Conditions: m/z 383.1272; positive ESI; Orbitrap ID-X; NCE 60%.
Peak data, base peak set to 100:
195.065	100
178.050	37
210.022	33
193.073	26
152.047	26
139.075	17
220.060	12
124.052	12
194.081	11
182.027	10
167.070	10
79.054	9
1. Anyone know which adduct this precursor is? [M+H]+
2. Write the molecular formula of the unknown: C17H22N2O6S
3. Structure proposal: C(C)CCOC(=O)CSc1nnc(-c2cc(OC)c(OC)c(OC)c2)o1
